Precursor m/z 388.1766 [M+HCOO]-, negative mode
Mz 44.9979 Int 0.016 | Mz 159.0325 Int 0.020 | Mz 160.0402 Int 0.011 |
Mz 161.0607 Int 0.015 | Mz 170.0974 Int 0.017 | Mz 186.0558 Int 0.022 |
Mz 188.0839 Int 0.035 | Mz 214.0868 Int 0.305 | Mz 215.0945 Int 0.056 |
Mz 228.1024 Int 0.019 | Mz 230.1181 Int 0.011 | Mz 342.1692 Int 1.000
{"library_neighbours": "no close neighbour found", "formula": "C20H25NO4", "class": "Benzenoids > Phenol ethers > Anisoles", "smiles": "COc1ccc(C2(C#N)CCC(C(=O)O)CC2)cc1OC1CCCC1", "name": "Cilomilast", "instrument": "Orbitrap ID-X", "collision_energy": "merged NCE 15/20/60"}
